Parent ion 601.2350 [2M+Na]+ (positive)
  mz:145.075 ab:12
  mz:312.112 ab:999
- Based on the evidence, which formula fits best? C15H16FN3O2
- Interpreted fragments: 312.112 C15H16FN3NaO2+
- Total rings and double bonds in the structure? 9
- Tentative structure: Cc1cc(C(=O)OCc2nnc(C)n2C2CC2)ccc1F
- Instrument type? Bruker timsTOF Pro 2
- Energy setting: 40 eV
- CCS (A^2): 240.6
